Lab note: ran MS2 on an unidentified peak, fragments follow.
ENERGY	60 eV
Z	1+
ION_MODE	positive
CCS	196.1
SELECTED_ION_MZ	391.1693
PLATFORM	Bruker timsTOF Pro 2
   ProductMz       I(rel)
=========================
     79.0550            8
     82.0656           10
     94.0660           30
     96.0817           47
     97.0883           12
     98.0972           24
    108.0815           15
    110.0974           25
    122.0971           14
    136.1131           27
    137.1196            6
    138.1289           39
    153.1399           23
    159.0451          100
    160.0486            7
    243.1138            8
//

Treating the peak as [M+H]+ leaves a neutral of 391.1693 - 1.0073 = 390.1620 Da.
10 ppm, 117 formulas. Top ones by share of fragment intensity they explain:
C18H20F2N6O2 +1.1 ppm, 100%
C13H23F5N6S -1.2 ppm, 98%
C21H22N6S -1.6 ppm, 98%
C20H26N2O4S +1.8 ppm, 100%
C18H28F2N2OS2 +2.3 ppm, 100%
On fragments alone C20H26N2O4S and C18H20F2N6O2 are a draw. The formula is C20H26N2O4S (+1.8 ppm, RDBE 9).
The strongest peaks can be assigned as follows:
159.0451 C10H7O2+, loss of C10H20N2O2S
153.1399 C9H17N2+, loss of C11H10O4S
138.1289 C9H16N+, loss of C11H11NO4S
136.1131 C9H14N+, loss of C11H13NO4S
110.0974 C7H12N+, loss of C13H15NO4S
108.0815 C7H10N+, loss of C13H17NO4S
98.0972 C6H12N+, loss of C14H15NO4S
96.0817 C6H10N+, loss of C14H17NO4S
94.0660 C6H8N+, loss of C14H19NO4S
Substructure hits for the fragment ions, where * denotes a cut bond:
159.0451 *Cc1c(C(*)=O)oc2ccccc12
153.1399 *NC1CC2CCCC(C1)N2C
138.1289 *C1CC2CCCC(C1)N2C
136.1131 *C1CC2CCCC(C1)N2C
Taken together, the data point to CN1C2CCCC1CC(NC(=O)c1oc3ccccc3c1CS(C)(=O)=O)C2 (C20H26N2O4S).
